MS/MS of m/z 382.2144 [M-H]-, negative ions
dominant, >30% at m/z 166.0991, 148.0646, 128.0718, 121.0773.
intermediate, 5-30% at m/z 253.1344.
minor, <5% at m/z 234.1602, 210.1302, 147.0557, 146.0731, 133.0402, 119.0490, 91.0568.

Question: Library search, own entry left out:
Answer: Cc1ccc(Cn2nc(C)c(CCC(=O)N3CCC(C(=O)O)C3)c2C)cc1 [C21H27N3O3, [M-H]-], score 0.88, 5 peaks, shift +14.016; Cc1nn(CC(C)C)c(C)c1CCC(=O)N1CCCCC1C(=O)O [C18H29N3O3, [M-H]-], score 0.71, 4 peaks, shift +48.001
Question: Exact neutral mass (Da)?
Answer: 383.2209
Question: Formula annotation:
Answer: C22H29N3O3
Question: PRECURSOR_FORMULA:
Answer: C22H28N3O3-
Question: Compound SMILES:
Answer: Cc1ccc(Cn2nc(C)c(CCC(=O)N3CCC(C)(C(=O)O)C3)c2C)cc1
Question: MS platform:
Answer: Bruker timsTOF Pro 2
Question: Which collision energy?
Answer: 60 eV
Question: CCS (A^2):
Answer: 195.8
